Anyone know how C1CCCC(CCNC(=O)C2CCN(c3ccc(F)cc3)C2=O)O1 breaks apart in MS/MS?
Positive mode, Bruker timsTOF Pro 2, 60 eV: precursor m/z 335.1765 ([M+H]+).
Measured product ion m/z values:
67.054: 18; 95.029: 29;
122.040: 81; 135.048: 27;
136.055: 17; 150.071: 50;
178.067: 53; 206.061: 100
CCS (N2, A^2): 182.6
